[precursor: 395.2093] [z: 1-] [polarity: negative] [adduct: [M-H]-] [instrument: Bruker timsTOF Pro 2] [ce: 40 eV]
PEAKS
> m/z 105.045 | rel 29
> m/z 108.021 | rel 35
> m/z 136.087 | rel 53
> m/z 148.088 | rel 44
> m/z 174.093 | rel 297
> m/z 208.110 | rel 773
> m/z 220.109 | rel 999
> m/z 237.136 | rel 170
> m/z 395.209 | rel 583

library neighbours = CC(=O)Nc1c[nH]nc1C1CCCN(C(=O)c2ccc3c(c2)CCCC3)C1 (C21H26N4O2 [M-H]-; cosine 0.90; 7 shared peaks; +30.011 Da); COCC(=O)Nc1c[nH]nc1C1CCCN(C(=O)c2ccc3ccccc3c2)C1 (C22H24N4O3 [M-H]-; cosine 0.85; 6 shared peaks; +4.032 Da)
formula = C22H28N4O3
rdbe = 11
groups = amide, methoxy, benzene ring, piperidine, pyrazole
smiles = COCC(=O)Nc1c[nH]nc1C1CCCN(C(=O)c2ccc3c(c2)CCCC3)C1
